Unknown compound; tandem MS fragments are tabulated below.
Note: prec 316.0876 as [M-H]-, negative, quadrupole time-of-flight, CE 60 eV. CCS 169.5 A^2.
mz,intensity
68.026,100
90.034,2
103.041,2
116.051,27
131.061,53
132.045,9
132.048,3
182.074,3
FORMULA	C14H15N5O2S
SMILES	Cc1cccc(S(=O)(=O)NC2CCCn3ncnc32)c1C#N
